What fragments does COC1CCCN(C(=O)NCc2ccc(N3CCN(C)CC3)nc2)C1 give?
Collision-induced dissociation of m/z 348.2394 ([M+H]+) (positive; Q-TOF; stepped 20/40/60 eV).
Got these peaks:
133.0767 ... 8
134.0847 ... 13
176.0828 ... 100
178.1346 ... 23
190.1348 ... 54
233.1406 ... 8
291.1823 ... 7
348.2395 ... 43
